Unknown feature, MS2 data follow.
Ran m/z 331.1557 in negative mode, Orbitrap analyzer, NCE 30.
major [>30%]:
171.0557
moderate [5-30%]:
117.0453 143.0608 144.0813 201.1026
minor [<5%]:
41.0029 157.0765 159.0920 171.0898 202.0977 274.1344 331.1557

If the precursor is [M-H]-, then M = 331.1557 + 1.0073 = 332.1630 Da.
Filtering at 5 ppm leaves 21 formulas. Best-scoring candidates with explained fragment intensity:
C10H18F2N10O -1.0 ppm, 38%
C15H20F4N4 +1.7 ppm, 30%
C20H20N4O -2.2 ppm, 99%
C12H22ClFN8 -3.1 ppm, 88%
m/z 41.0029 unexplained by C12H22ClFN8; explained by C20H20N4O as C2HO-.
Most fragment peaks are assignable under C20H20N4O, so it is kept (-2.2 ppm, RDBE 13).
The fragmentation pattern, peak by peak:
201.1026 C12H13N2O-, loss of C8H6N2
171.0557 C10H7N2O-, loss of C10H12N2
144.0813 C10H10N-, loss of C10H9N3O
143.0608 C9H7N2-, loss of C11H12N2O
117.0453 C7H5N2-, loss of C13H14N2O
Candidate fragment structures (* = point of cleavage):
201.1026 *CC(=O)N(C)C(C)c1cccc(C#N)c1
171.0557 *C(=O)CCc1[nH]nc2ccccc12
143.0608 *CCc1[nH]nc2ccccc12
117.0453 *c1[nH]nc2ccccc12
Assigned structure CC(c1cccc(C#N)c1)N(C)C(=O)CCc1[nH]nc2ccccc12; molecular formula C20H20N4O.
